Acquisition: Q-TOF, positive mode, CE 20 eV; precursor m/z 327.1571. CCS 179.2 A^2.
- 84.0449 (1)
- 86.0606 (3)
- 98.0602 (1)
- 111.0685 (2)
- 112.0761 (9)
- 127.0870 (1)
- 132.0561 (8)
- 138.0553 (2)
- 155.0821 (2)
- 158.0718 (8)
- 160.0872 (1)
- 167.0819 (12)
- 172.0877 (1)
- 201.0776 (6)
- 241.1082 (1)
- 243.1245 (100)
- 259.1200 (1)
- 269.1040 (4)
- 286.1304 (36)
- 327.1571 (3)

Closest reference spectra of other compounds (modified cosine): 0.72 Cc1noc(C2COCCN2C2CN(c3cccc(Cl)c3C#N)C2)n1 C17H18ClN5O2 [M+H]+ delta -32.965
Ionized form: [M+H]+
Deduce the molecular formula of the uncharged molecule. C16H18N6O2
Ion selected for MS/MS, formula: C16H19N6O2+
Exercise: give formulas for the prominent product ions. 286.1304 C14H16N5O2+, 243.1245 C13H15N4O+, 167.0819 C8H11N2O2+
Loss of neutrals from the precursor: C2H3N (acetonitrile) to 286.1304
Functional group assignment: tertiary amine; nitrile; pyridine; morpholine
Enter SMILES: Cc1noc(C2COCCN2C2CN(c3cccnc3C#N)C2)n1
Compound: 3-{3-[3-(3-methyl-1,2,4-oxadiazol-5-yl)morpholin-4-yl]azetidin-1-yl}pyridine-2-carbonitrile
